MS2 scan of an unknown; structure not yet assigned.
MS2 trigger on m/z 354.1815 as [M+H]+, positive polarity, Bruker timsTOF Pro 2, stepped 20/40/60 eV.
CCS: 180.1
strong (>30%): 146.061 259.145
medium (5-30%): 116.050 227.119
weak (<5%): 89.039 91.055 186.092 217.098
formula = C20H23N3O3
smiles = COc1cc(CN2CC(OC)CC2COc2cccnc2)ccc1C#N
